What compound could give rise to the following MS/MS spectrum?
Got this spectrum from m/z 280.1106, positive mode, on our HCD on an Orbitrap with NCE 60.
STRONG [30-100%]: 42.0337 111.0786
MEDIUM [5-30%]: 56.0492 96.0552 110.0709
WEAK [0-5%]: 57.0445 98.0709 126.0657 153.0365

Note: [M+H]+ assumed; M = 280.1106 - 1.0073 = 279.1033 Da.
Elemental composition C13H17N3O2S (-3.0 ppm, RDBE 7), picked from 11 formulas within 5 ppm.
Observed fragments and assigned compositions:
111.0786 C5H9N3+, loss of C8H9O2S
110.0709 C5H8N3+, loss of C8H10O2S
96.0552 C4H6N3+, loss of C9H12O2S
Cleavage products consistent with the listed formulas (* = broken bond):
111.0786 *Cc1nnc(C)n1C
110.0709 *Cc1nnc(C)n1C
96.0552 *c1nnc(C)n1C
The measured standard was 3-[(3,4-dimethylbenzenesulfonyl)methyl]-4,5-dimethyl-4H-1,2,4-triazole (C13H17N3O2S), SMILES Cc1ccc(S(=O)(=O)Cc2nnc(C)n2C)cc1C.
